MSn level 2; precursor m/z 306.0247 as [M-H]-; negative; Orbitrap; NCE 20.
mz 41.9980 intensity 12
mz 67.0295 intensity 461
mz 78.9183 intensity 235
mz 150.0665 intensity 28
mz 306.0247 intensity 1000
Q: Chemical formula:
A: C13H14BrN3O
Q: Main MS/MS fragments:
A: 78.9183 Br-; 67.0295 C3H3N2-
Q: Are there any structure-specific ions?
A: 78.9183 = bromide
Q: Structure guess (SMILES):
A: c1nccn1CCCNC(=O)c1cccc(Br)c1
